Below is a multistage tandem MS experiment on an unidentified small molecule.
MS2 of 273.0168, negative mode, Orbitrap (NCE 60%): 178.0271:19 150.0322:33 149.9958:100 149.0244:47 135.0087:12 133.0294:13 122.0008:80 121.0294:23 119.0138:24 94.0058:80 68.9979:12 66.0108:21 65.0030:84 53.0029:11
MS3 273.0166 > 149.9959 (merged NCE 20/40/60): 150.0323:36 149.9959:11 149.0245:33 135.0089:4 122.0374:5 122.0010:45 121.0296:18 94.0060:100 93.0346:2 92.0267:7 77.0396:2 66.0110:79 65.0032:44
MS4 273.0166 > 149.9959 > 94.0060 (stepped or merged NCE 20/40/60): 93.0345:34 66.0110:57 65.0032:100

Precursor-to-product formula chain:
C11H10ClO6- -(C4H8ClO2)-> C7H2O4- -(C2O2)-> C5H2O2-
Adduct: [M-H]-
Formula: C11H11ClO6
Name: 5-chloro-4,6,8-trihydroxy-7-methoxy-3-methyl-3,4-dihydroisochromen-1-one
Smiles: COc1c(O)c(Cl)c2c(c1O)C(=O)OC(C)C2O
